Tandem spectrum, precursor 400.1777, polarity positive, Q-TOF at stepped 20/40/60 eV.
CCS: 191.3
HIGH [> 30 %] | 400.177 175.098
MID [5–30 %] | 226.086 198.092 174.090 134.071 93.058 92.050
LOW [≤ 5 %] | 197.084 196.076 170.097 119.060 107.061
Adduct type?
[M+H]+
Give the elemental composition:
C23H21N5O2
Functional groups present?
amide; benzene ring; pyridine
Proposed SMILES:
Cc1n[nH]c(-c2ccc(NC(=O)Cc3cccc(OCc4cccnc4)c3)cc2)n1
Compound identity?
N-[4-(3-methyl-1H-1,2,4-triazol-5-yl)phenyl]-2-{3-[(pyridin-3-yl)methoxy]phenyl}acetamide
